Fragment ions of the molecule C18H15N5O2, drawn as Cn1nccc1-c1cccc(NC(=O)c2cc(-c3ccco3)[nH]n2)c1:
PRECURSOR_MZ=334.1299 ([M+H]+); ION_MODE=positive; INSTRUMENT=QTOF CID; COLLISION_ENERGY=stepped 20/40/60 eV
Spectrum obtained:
77.039 7 C6H5+
105.034 8 C7H5O+
105.045 3 C6H5N2+
106.030 8
116.050 3
130.064 5
131.067 4
132.043 3
132.069 4
133.041 3 C7H5N2O+
133.076 4
145.076 3 C9H9N2+
147.092 3
158.048 2
159.080 3
161.035 48 C8H5N2O2+
174.103 35 C10H12N3+
200.082 19 C11H10N3O+
334.131 100 C18H16N5O2+
Ion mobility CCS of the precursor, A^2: 187.7
